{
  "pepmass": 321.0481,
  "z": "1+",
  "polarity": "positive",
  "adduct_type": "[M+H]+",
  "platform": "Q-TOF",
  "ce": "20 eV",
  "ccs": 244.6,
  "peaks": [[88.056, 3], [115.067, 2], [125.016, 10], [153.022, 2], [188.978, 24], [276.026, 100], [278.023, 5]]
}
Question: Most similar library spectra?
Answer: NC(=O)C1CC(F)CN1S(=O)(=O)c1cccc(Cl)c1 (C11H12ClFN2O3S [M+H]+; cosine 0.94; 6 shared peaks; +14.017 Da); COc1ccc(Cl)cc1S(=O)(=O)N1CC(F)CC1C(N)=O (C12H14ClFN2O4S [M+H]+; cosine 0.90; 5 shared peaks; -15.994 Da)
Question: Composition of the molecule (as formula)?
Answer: C12H14ClFN2O3S
Question: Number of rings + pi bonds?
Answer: 6
Question: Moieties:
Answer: amide; sulfonamide; benzene ring; pyrrolidine; aryl chloride
Question: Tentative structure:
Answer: Cc1c(Cl)cccc1S(=O)(=O)N1CC(F)CC1C(N)=O
